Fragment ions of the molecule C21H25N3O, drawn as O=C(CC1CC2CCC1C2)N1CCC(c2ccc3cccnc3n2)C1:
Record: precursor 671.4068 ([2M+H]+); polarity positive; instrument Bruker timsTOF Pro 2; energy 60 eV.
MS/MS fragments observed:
mass  Abundance
109.1017  3
169.0770  6
171.0925  26
200.1191  100
201.1033  2
318.1973  10
336.2077  90
